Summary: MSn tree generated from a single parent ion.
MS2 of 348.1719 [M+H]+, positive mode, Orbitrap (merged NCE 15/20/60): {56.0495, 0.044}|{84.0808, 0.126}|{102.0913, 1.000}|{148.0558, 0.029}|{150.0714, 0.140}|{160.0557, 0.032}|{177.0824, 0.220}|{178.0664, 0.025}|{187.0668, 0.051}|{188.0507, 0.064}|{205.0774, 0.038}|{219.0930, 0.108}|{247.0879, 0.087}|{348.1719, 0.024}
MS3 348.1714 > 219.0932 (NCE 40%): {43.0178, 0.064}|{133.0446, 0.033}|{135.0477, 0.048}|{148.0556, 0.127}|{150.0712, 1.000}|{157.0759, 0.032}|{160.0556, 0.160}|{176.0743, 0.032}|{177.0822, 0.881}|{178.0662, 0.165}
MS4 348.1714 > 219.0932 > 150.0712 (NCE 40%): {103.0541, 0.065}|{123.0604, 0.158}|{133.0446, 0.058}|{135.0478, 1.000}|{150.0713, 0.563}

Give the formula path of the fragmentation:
C18H23FN3O3+ -(C6H11NO2)-> C12H12FN2O+ -(C3H3NO)-> C9H9FN+
What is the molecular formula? C18H22FN3O3
Give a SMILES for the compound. C1C(CO)CCN1C(=O)C(Cc1c[nH]c2cc(F)ccc12)NC(C)=O
